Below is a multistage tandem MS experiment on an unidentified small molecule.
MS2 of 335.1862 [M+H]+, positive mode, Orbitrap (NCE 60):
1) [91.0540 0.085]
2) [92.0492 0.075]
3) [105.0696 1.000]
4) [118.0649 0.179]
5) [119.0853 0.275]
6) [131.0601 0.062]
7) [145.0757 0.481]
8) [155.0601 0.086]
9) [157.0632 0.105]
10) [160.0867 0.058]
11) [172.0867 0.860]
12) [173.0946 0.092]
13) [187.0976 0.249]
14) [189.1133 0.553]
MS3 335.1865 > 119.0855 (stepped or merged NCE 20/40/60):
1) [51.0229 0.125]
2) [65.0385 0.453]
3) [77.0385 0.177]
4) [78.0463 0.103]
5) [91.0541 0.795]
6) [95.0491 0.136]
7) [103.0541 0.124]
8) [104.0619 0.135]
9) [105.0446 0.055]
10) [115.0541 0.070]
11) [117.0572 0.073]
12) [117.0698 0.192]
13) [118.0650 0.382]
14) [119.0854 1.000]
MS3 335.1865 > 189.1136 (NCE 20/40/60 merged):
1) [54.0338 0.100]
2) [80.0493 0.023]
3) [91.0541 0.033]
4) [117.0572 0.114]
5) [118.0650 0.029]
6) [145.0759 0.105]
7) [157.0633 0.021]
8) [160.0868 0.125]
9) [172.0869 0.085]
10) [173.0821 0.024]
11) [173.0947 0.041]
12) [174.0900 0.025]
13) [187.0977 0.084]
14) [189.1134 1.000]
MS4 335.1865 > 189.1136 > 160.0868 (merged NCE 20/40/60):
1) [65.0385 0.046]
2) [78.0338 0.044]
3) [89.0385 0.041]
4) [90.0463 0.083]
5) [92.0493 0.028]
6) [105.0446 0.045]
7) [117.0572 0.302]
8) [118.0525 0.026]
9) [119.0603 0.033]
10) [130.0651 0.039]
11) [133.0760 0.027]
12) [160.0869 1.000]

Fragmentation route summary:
C20H23N4O+ -(C11H12N4O)-> C9H11+
C20H23N4O+ -(C10H10O)-> C10H13N4+ -(CH3N)-> C9H10N3+
Give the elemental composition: C20H22N4O
SMILES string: C(Cc1ccccc1C)C(=O)NCc1cncc(-c2ccnn2C)c1
